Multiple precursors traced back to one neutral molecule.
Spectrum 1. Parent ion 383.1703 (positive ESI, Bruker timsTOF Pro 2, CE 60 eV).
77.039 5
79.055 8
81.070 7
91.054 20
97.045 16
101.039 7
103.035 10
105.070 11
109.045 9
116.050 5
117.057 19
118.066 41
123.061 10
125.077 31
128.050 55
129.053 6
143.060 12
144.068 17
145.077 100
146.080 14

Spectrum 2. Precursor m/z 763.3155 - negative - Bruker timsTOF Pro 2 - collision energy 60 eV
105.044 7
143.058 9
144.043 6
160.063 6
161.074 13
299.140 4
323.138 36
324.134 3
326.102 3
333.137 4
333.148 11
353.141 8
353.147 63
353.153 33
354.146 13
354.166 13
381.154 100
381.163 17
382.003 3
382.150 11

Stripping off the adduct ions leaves 382.1630 from 383.1703 as [M+H]+; 382.1614 from 763.3155 as [2M-H]-.
Q: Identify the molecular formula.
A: C18H21F3N4O2
Q: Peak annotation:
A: from the [2M-H]- precursor, 381.154 C18H20F3N4O2-
Q: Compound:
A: N-{4-[4-(hydroxymethyl)-1H-1,2,3-triazol-1-yl]phenyl}-2-[4-(trifluoromethyl)cyclohexyl]acetamide
Q: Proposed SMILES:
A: n1(-c2ccc(NC(=O)CC3CCC(C(F)(F)F)CC3)cc2)cc(CO)nn1
